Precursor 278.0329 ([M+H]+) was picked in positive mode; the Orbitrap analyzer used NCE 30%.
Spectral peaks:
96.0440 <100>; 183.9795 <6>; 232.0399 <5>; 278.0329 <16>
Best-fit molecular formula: C12H8ClN3O3. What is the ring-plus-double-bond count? 10. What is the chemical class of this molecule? Benzene and substituted derivatives / Benzoic acids and derivatives. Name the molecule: 2-Chloro-5-nitro-N-4-pyridinylbenzamide. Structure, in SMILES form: O=C(Nc1ccncc1)c1cc([N+](=O)[O-])ccc1Cl.
